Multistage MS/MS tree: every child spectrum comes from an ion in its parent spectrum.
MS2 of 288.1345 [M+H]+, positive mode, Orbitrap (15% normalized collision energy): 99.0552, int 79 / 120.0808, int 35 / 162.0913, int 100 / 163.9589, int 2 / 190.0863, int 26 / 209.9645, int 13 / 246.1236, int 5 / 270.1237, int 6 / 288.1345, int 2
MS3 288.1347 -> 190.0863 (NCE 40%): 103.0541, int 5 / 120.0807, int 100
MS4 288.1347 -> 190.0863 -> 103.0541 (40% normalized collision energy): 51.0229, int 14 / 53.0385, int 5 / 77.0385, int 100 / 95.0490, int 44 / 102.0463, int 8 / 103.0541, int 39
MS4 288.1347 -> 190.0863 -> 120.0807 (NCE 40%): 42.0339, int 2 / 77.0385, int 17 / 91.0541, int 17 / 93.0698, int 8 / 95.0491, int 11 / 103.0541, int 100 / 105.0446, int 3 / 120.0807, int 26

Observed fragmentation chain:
C15H18N3O3+ -(C4H6N2O)-> C11H12NO2+ -(C3H5NO2)-> C8H7+
C15H18N3O3+ -(C4H6N2O)-> C11H12NO2+ -(C3H2O2)-> C8H10N+
{"formula": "C15H17N3O3", "smiles": "CC(=O)NC(Cc1ccccc1)C(=O)Nc1cc(C)on1"}
